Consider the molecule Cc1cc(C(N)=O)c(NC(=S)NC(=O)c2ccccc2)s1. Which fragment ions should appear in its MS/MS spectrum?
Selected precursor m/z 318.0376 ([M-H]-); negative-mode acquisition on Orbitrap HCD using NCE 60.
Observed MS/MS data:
dominant (>30%) at m/z 57.975 [CNS-].
intermediate (5-30%) at m/z 41.998 [CNO-], 120.045 [C7H6NO-], 121.040, 137.017 [C6H5N2S-], 145.040.
minor (<5%) at m/z 112.022 [C5H6NS-], 138.001 [C6H4NOS-].
